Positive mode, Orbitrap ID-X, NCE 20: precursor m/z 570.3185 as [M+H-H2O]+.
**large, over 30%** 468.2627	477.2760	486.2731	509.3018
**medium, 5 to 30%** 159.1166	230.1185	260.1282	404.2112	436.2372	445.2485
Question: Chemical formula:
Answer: C31H45N3O8
Question: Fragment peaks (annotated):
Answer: 509.3018 C30H41N2O5+; 477.2760 C29H37N2O4+
Question: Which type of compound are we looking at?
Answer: Phenylpropanoids and polyketides > Macrolactams
Question: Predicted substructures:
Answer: lactam; phenol; alcohol; methoxy; aniline nitrogen; carbamate; benzene ring
Question: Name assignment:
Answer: Retaspimycin
Question: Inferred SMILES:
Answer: C=CCNc1c(O)cc2c(O)c1CC(C)CC(OC)C(O)C(C)C=C(C)C(OC(N)=O)C(OC)C=CC=C(C)C(=O)N2
